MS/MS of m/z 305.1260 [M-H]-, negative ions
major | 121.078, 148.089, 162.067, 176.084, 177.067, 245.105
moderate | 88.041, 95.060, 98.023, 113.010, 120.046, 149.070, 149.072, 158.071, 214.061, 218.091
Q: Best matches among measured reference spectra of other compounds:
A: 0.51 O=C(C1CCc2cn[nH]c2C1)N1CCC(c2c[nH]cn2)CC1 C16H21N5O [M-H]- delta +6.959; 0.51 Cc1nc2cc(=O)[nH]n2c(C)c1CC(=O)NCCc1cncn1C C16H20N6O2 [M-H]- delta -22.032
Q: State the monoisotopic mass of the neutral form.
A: 306.1328
Q: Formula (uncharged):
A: C14H18N4O4
Q: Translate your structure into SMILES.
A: COC(=O)C(C)NC(=O)Cc1c(C)nc2cc(=O)[nH]n2c1C
Q: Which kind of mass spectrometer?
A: Bruker timsTOF Pro 2
Q: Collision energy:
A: 40 eV
Q: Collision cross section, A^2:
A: 171.6
